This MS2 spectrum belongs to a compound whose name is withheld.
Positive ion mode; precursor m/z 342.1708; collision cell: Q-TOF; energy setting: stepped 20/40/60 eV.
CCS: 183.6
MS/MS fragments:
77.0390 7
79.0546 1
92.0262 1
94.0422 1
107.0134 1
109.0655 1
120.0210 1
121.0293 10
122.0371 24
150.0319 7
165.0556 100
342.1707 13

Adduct [M+H]+ -> M = 342.1708 - 1.0073 = 341.1635 Da
Neutral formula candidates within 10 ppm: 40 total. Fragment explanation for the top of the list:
C13H23N7O2S +0.4 ppm, 100%
C17H24FNO5 -1.0 ppm, 100%
C20H23NO4 +2.4 ppm, 100%
C15H24ClN5O2 +4.9 ppm, 100%
C14H24N5O3P +5.4 ppm, 100%
Tied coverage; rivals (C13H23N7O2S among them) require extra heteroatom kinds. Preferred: C20H23NO4, +2.4 ppm, RDBE 10.
Identify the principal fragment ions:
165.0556 C9H9O3+, loss of C11H15NO
122.0371 C7H6O2+, loss of C13H18NO2
121.0293 C7H5O2+, loss of C13H19NO2
77.0390 C6H5+, loss of C14H19NO4; phenyl
Fragmentation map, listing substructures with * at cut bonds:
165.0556 *C(=O)c1cccc(OC)c1OC
77.0390 *c1ccccc1
The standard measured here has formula C20H23NO4 and structure COc1cccc(C(=O)N2CCC(Oc3ccccc3)CC2)c1OC.
